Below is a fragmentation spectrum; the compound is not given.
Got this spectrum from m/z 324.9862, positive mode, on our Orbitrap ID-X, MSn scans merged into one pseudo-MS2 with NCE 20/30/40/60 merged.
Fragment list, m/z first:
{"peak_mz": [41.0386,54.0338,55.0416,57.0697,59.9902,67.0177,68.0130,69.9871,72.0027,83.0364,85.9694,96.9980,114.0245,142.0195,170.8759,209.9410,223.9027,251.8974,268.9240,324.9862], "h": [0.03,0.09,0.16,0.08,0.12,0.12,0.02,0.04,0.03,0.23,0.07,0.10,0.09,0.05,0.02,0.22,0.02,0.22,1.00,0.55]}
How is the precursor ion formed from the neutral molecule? [M+H]+
Give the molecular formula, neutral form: C9H13IN2OS
Structure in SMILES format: CCCCSc1nc(=O)c(I)c(C)[nH]1
